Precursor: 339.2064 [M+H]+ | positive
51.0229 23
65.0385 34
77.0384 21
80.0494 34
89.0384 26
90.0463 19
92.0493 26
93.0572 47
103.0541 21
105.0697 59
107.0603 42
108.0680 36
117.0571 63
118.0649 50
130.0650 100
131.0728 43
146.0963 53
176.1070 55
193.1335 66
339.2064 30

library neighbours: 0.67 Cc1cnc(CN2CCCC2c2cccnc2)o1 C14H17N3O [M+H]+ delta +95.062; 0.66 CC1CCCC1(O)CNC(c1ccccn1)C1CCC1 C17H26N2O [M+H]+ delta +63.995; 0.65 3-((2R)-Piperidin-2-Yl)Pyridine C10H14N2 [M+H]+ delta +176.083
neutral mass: 338.1994
formula: C21H26N2O2
fragments: 193.1335 C11H17N2O+, 176.1070 C11H14NO+, 130.0650 C9H8N+, 117.0571 C8H7N+, 105.0697 C8H9+
smiles: Cc1ccccc1CCC(=O)NC(c1cccnc1)C1CCOCC1
instrument: Orbitrap ID-X, MSn scans merged into one pseudo-MS2
collision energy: merged NCE 20/40/45/60
